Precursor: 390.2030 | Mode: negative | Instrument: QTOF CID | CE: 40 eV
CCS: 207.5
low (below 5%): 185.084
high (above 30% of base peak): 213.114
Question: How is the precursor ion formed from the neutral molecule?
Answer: [M-H]-
Question: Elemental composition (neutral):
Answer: C21H25N7O
Question: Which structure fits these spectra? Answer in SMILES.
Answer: CC(C)(C)c1ncc(NC(=O)N2CCCC2c2nc(-c3ccccc3)n[nH]2)cn1
